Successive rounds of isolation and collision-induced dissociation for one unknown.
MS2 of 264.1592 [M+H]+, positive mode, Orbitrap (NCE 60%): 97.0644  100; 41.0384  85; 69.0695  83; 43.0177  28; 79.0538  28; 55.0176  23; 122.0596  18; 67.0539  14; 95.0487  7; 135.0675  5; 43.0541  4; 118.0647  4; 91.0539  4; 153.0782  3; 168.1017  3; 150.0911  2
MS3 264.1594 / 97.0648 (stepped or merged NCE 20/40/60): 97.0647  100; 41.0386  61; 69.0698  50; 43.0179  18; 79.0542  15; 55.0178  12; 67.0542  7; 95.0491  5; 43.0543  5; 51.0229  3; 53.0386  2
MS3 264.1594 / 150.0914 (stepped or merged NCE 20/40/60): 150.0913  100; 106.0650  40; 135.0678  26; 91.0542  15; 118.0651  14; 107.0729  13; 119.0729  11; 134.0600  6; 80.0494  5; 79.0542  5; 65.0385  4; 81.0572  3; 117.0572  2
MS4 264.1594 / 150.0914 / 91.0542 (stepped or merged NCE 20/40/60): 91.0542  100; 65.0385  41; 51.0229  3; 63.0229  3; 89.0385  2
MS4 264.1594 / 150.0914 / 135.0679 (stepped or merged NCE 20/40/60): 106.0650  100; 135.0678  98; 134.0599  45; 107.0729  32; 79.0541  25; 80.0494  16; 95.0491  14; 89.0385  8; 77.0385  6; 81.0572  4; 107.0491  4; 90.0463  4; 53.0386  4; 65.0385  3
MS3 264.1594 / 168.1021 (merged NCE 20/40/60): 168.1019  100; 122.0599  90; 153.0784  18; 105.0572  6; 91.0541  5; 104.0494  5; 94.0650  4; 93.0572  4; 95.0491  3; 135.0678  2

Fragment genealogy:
C15H22NO3+, minus C9H13NO2 gives C6H9O+
C15H22NO3+, minus C6H10O2 gives C9H12NO+, minus C2H5NO gives C7H7+
C15H22NO3+, minus C6H10O2 gives C9H12NO+, minus CH3 gives C8H9NO+
C15H22NO3+, minus C6H8O gives C9H14NO2+
1. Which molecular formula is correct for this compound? C15H21NO3
2. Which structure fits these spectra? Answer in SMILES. COc1cc(CCO)ccc1NC(=O)C1CC1(C)C
